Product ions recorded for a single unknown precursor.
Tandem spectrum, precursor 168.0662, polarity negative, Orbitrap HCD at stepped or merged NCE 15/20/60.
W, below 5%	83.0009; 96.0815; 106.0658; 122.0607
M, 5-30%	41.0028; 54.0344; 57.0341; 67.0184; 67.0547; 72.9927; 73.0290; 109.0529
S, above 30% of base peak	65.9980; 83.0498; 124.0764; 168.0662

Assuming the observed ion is [M-H]-, M is 168.0662 + 1.0073 = 169.0735 Da.
Exam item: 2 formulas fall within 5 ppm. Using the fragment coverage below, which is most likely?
C6H13F2NS -1.2 ppm, 7%
C8H11NO3 -2.5 ppm, 100%
m/z 124.0764 cannot arise from C6H13F2NS, but from C8H11NO3 it is readily C7H10NO-.
Assigned: C8H11NO3; ppm error -2.5; rings + double bonds 4.
MS2 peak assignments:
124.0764 C7H10NO-, loss of carbon dioxide (CO2)
109.0529 C6H7NO-, loss of C2H3O2
67.0184 C4H3O-, loss of C4H7NO2
65.9980 C3NO-, loss of C5H10O2
54.0344 C3H4N-, loss of C5H6O3
Proposed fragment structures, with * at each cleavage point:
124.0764 *c1c(C)noc1C(C)C
The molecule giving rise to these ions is Cc1noc(C(C)C)c1C(=O)O (C8H11NO3).
